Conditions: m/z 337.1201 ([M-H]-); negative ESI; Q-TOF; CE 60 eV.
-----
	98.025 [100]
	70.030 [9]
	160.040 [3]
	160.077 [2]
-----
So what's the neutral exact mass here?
338.1267
Chemical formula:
C19H18N2O4
Which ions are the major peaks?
160.040 C9H6NO2-, 98.025 C4H4NO2-, 70.030 C3H4NO-
SMILES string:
O=C(O)c1ccc(CNC(=O)C2CC(=O)N(c3ccccc3)C2)cc1
